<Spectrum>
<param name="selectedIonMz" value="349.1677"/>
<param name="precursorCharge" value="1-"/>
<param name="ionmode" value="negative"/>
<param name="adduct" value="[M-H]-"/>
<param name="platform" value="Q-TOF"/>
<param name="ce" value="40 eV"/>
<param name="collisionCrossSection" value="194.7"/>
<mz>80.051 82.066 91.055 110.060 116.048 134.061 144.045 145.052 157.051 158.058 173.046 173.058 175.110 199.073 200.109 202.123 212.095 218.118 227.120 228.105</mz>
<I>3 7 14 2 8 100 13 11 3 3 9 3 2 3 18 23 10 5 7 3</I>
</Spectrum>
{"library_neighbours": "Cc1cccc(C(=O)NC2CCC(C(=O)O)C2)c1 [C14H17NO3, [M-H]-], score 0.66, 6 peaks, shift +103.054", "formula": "C20H22N4O2", "fragments": "202.123 C13H16NO-, 173.046 C8H5N4O-, 145.052 C7H5N4-, 144.045 C9H6NO-, 134.061 C8H8NO-, 91.055 C7H7-, 82.066 C5H8N-, 80.051 C5H6N-", "smiles": "Cc1ccccc1C(=O)NC(CC(C)C)c1nc(-c2ccncc2)no1"}
